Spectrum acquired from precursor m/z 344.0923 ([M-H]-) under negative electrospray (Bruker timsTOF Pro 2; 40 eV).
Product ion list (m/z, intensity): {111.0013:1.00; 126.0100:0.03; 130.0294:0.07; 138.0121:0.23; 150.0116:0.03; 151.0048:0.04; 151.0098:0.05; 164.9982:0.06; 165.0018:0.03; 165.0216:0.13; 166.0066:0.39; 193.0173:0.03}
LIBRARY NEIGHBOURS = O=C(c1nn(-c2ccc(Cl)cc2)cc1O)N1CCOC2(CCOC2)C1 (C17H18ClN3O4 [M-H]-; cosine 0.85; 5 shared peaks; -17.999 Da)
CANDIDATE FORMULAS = C16H16ClN5O2 (+0.9 ppm), C14H15N7O2S (-3.5 ppm), C14H21ClN3O3P (-3.9 ppm), C19H20FNS2 (-7.4 ppm), C13H19F4NO3S (-7.5 ppm); 76 CHNOPSFCl formulas within 10 ppm
FORMULA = C16H16ClN5O2
PRECURSOR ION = C16H15ClN5O2-
SMILES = Cn1nccc1CCNC(=O)c1nn(-c2ccc(Cl)cc2)cc1O
NAME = 1-(4-chlorophenyl)-4-hydroxy-N-[2-(1-methyl-1H-pyrazol-5-yl)ethyl]-1H-pyrazole-3-carboxamide
